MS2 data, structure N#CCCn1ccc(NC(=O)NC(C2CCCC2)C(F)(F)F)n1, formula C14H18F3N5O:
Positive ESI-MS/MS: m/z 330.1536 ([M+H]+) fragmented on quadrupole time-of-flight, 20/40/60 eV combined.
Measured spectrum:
tall (>30%): 110.0357 [C4H4N3O+] 163.0622 [C7H7N4O+] 168.1003 [C7H13F3N+] 330.1541 [C14H19F3N5O+]
medium (5-30%): 84.0559 [C3H6N3+] 109.0463 111.0612 131.0676 [C7H9F2+]
